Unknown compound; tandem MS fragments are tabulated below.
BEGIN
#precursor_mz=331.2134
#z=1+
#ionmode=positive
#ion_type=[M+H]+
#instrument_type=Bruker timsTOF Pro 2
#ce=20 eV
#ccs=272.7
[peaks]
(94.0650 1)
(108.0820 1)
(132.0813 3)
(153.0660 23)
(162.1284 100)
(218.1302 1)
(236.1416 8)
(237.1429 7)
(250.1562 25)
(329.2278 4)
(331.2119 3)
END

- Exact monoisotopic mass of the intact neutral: 330.2056
- Precursor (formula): C18H27N4O2+
- Main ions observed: 250.1562 C13H20N3O2+, 162.1284 C11H16N+, 153.0660 C7H9N2O2+
- Label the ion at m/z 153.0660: C7H9N2O2+
- Which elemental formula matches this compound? C18H26N4O2
- What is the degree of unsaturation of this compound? 8
- functional_groups: amide, methoxy, pyrazole
- Assigned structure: COCCn1ccc(C(=O)N2CCCCCC2c2cccn2C)n1
